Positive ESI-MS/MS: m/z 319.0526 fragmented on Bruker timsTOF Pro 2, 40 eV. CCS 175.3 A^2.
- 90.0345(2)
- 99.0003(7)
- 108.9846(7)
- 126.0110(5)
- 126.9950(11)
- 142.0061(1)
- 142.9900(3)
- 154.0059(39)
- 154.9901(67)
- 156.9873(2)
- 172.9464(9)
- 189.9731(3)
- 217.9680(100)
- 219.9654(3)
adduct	[M+H]+
candidate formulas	C9H16ClFN2O5S (+0.2 ppm), C8H16FN2O6PS (+0.8 ppm), C12H15ClN2O4S (+3.8 ppm), C13H13F2O5P (-4.9 ppm); 91 CHNOPSFCl formulas within 10 ppm
formula	C12H15ClN2O4S
rdbe	6
name	2-chloro-4-(3-hydroxy-3-methylpyrrolidine-1-carbonyl)benzene-1-sulfonamide
smiles	CC1(O)CCN(C(=O)c2ccc(S(N)(=O)=O)c(Cl)c2)C1
